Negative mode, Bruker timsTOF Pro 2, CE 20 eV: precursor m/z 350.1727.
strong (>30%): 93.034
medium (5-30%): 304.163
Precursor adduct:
[M+HCOO]-
Which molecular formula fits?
C16H23N3O3
Compound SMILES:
NC(=O)C1CCCCN1CC(=O)NCCOc1ccccc1
